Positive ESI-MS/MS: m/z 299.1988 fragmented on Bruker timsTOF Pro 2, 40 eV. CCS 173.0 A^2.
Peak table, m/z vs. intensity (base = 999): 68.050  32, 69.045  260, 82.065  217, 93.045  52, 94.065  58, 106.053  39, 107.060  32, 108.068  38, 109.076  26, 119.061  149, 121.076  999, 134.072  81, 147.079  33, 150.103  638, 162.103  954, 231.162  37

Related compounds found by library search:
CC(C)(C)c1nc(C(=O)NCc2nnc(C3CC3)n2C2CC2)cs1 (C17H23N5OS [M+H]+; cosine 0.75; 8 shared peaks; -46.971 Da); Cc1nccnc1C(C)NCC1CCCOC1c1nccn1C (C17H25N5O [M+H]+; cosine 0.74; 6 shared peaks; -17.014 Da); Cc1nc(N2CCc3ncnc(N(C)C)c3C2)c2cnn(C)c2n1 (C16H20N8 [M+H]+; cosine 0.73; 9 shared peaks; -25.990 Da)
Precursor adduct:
[M+H]+
Proposed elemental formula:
C16H22N6
IHD?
9
What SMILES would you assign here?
C1CC1n1c(CN2CCCC2c2ncc[nH]2)nnc1C1CC1
